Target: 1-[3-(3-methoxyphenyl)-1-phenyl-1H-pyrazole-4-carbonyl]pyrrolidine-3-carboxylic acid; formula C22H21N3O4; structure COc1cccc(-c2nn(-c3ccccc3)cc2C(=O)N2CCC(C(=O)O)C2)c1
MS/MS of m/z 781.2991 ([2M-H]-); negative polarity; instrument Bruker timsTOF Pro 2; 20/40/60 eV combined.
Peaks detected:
mz: [390.1459, 219.0926, 249.1029, 346.1556]
I: [100, 9, 8, 8]
label: ["C22H20N3O4-", "C15H11N2-", "C16H13N2O-", "C21H20N3O2-"]
